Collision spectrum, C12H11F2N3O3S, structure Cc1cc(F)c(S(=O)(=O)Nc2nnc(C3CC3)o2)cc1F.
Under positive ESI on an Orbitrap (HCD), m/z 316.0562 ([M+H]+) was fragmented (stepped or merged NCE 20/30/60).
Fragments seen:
{190.997, 100} C7H5F2O2S+
{127.035, 93} C7H5F2+
{316.056, 33} C12H12F2N3O3S+
{143.030, 26}
{155.041, 24}
{115.035, 19} C6H5F2+
{101.019, 12}
{125.058, 11} C5H7N3O+
{107.029, 9} C7H4F+
{124.050, 6} C5H6N3O+
{161.041, 5}
{82.052, 4} C4H6N2+
{81.044, 3} C4H5N2+
{209.009, 3}
{123.035, 2}
{113.039, 2}
{95.049, 2}
{53.038, 2}
